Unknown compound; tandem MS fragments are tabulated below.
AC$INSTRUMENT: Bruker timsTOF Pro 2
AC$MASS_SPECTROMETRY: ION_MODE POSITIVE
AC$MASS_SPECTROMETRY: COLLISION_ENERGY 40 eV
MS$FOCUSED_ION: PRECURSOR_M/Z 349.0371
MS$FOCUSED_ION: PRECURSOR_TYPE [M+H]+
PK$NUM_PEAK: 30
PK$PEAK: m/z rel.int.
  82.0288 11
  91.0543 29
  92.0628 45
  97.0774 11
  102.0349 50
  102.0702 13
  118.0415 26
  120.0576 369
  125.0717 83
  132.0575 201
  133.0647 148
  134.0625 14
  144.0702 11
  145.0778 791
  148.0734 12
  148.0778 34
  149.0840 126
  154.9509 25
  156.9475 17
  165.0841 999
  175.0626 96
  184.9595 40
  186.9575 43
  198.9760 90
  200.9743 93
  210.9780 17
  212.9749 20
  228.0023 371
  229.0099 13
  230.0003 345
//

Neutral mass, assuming [M+H]+: 349.0371 - 1.0073 = 348.0298 Da.
Allowing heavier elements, C13H15BrF2N2O2 fits at +3.8 ppm (RDBE 6).
What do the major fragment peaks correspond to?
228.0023 C9H11BrNO+, loss of C4H5F2NO
184.9595 C7H6BrO+, loss of C6H10F2N2O
175.0626 C10H9NO2+, loss of C3H7BrF2N
165.0841 C6H11F2N2O+, loss of C7H5BrO
149.0840 C9H11NO+, loss of C4H5BrF2NO
145.0778 C6H10FN2O+, loss of C7H6BrFO
133.0647 C9H9O+, loss of C4H7BrF2N2O
102.0349 C4H5FNO+, loss of C9H11BrFNO
Substructures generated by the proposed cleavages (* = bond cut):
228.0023 *N1CCOc2cc(Br)ccc2C1
175.0626 *C(=O)N1CCOc2cc(*)ccc2C1
149.0840 *c1ccc2c(c1)OCCN(*)C2
We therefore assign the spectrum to N1(C(=O)NCC(C)(F)F)CCOc2cc(Br)ccc2C1, a compound of formula C13H15BrF2N2O2.
